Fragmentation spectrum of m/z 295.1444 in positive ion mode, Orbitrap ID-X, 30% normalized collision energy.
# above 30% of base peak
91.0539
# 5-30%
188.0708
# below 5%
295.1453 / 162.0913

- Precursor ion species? [M+H]+
- Write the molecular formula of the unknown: C18H18N2O2
- Which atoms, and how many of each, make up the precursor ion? C18H19N2O2+
- Assign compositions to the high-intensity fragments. 188.0708 C11H10NO2+, 91.0539 C7H7+
- Informative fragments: 91.0539 = benzyl/tropylium
- Write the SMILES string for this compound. c12ccc(C(=O)NCc3ccccc3)cc1NC(=O)C2(C)C
